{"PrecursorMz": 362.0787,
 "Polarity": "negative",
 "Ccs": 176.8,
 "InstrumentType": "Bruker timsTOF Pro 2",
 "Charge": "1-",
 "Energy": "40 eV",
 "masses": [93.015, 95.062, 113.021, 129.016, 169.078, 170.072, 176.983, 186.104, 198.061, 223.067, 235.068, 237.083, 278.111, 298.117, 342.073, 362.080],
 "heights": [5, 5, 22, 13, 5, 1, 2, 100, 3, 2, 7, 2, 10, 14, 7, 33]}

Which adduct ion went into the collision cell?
[M-H]-
Formula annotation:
C17H15F2N3O2S
Calculated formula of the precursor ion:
C17H14F2N3O2S-
Major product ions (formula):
342.073 C17H13FN3O2S-; 186.104 C11H12N3-; 113.021 C6H3F2-
RDBE:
11
Compound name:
N-[2-(3,5-dimethyl-1H-pyrazol-1-yl)phenyl]-2,5-difluorobenzene-1-sulfonamide
Identify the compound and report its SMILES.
Cc1cc(C)n(-c2ccccc2NS(=O)(=O)c2cc(F)ccc2F)n1
